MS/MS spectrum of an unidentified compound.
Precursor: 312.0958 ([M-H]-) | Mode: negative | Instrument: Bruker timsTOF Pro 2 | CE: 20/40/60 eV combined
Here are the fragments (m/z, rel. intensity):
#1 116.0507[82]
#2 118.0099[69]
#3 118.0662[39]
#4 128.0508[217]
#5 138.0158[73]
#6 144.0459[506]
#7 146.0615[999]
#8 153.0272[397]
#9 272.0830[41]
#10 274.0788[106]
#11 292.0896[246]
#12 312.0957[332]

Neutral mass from [M-H]-: 312.0958 + 1.0073 = 313.1031 Da.
Mass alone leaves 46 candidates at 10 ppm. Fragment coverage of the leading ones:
C17H13F2N3O +1.3 ppm, 95%
C14H14F3N3O2 -2.3 ppm, 95%
C7H11F4N9O +2.6 ppm, 92%
C11H15N5O6 +2.7 ppm, 87%
C12H16FN5O2S +7.0 ppm, 90%
Coverage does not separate C17H13F2N3O from C14H14F3N3O2; the formula is C17H13F2N3O (+1.3 ppm, RDBE 12).
With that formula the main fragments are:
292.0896 C17H11FN3O-, loss of hydrogen fluoride (FH)
274.0788 C17H9FN3-, loss of FH3O
153.0272 C7H3F2N2-, loss of C10H9NO
146.0615 C9H8NO-, loss of C8H4F2N2
144.0459 C9H6NO-, loss of C8H6F2N2
138.0158 C7H2F2N-, loss of C10H10N2O
128.0508 C9H6N-, loss of C8H6F2N2O
118.0099 C7HFN-, loss of C10H11FN2O
116.0507 C8H6N-, loss of C9H6F2N2O
The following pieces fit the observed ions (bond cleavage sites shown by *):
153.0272 *Nc1c(F)cc(C#N)cc1F
146.0615 *C1CC(=O)Nc2ccccc21
144.0459 *C1CC(=O)Nc2ccccc21
138.0158 *c1c(F)cc(C#N)cc1F
Our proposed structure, N#Cc1cc(F)c(NCC2CC(=O)Nc3ccccc32)c(F)c1, matches the formula C17H13F2N3O.
